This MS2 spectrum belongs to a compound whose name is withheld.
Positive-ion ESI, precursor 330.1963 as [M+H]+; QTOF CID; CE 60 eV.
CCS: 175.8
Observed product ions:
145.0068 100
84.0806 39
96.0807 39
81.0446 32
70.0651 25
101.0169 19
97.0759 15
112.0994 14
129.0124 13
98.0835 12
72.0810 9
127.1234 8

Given [M+H]+, one obtains M = 330.1963 - 1.0073 = 329.1890 Da.
With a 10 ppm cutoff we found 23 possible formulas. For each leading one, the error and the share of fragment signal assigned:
C14H24F5N3 0.0 ppm, 80%
C14H27N5O2S +1.5 ppm, 100%
C12H29FN3O4P +3.2 ppm, 74%
Assigning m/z 101.0169 as C3H5N2S+ works for C14H27N5O2S; the same peak has no subformula in C14H24F5N3.
Record: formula C14H27N5O2S; mass accuracy +1.5 ppm; RDBE 4; chosen by fragment support.
Explained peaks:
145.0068 C4H5N2O2S+, loss of C10H23N3
96.0807 C6H10N+, loss of C8H18N4O2S
84.0806 C5H10N+, loss of C9H18N4O2S
81.0446 C4H5N2+, loss of C10H23N3O2S
70.0651 C4H8N+, loss of C10H20N4O2S
Fragments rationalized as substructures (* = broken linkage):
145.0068 *S(=O)(=O)c1cn(C)cn1
96.0807 *CCN(CC)CC*
81.0446 *c1cn(C)cn1
ID: CCN1CCN(CC(C)CNS(=O)(=O)c2cn(C)cn2)CC1  FORMULA: C14H27N5O2S
